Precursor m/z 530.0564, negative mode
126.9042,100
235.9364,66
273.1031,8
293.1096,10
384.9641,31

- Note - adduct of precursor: [M-H]-
- Which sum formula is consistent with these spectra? C21H21F3IN3O2
- What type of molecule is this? Benzoic acids and derivatives
- What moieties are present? amide; alcohol; secondary amine; aniline nitrogen; benzene ring; piperidine; aryl fluoride
- Identify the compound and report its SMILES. O=C(c1ccc(F)c(F)c1Nc1ccc(I)cc1F)N1CC(O)(C2CCCCN2)C1
- Best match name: Cobimetinib
- Which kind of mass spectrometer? Orbitrap ID-X
- CE: 30% (normalized)
